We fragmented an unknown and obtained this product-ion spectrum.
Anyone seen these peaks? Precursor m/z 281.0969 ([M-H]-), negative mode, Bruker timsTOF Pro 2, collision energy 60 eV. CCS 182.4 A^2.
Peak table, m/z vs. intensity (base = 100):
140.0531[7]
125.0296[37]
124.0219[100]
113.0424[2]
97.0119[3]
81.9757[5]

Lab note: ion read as [M-H]-, so M = 281.0969 + 1.0073 = 282.1042 Da.
Accurate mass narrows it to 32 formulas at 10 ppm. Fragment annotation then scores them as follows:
C13H18N2O3S +1.3 ppm, 100%
C11H20F2N2S2 +2.1 ppm, 100%
C11H15FN6S -7.5 ppm, 100%
Both C13H18N2O3S and C11H20F2N2S2 account for the product ions equally. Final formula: C13H18N2O3S (+1.3 ppm, RDBE 6).
Fragments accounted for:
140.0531 C7H10NS-, loss of C6H7NO3
124.0219 C6H6NS-, loss of C7H11NO3
81.9757 C3NS-, loss of C10H17NO3
Interpreted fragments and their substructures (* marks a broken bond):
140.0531 *c1nc(C(C)(C)C)cs1
81.9757 *c1csc(*)n1
Answer: C13H18N2O3S, CC(C)(C)c1csc(CNC(=O)C2CC2C(=O)O)n1
